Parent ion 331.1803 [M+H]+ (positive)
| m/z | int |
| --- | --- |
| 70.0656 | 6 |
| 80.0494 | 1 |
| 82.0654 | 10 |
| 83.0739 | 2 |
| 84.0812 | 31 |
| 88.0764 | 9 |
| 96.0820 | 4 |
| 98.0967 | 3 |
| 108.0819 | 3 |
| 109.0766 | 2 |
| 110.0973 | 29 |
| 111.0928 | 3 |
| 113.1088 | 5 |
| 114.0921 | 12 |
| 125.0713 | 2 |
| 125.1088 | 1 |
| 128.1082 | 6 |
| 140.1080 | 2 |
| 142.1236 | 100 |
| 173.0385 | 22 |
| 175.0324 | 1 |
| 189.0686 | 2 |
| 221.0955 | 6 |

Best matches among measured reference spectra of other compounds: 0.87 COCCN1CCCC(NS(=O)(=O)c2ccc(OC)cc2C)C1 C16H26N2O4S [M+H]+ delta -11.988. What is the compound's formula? C14H26N4O3S. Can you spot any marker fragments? 84.0812 = tetrahydropyridinium (piperidine type). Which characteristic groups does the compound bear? methoxy, tertiary amine, sulfonamide, piperidine, pyrazole. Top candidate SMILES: COCCN1CCCC(NS(=O)(=O)c2c(C)nn(C)c2C)C1. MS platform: Bruker timsTOF Pro 2. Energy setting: 40 eV. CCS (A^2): 174.5.
